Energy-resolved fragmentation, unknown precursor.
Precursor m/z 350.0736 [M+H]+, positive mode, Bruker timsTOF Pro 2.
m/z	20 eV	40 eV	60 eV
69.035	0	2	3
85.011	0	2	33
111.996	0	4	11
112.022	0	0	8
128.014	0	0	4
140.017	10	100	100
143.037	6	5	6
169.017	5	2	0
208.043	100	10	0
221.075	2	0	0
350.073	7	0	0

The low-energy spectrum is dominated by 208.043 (C10H10NO2S+), the high-energy spectrum by 140.017 (C6H6NOS+).
{"fragments": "208.043 C10H10NO2S+, 140.017 C6H6NOS+, 111.996 C5H3ClN+", "formula": "C16H16ClN3O2S", "smiles": "Cc1cc(NC(=O)C2CC2)sc1C(=O)N(C)c1ccc(Cl)cn1", "name": "N-(5-chloropyridin-2-yl)-5-cyclopropaneamido-N,3-dimethylthiophene-2-carboxamide"}
